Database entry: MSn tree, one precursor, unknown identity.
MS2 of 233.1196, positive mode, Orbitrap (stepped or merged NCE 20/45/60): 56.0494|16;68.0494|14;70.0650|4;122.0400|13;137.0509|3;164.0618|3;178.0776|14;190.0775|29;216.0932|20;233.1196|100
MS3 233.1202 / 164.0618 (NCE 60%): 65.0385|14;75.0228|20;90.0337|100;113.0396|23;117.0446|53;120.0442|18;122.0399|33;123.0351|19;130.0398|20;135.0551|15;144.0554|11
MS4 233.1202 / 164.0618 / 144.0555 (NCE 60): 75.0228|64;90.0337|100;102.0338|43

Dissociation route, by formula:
C12H14FN4+, minus C4H7N gives C8H7FN3+, minus FH gives C8H6N3+
What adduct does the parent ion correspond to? [M+H]+. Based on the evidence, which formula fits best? C12H13FN4. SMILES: NC1CCc2nnc(-c3ccccc3F)n2C1.
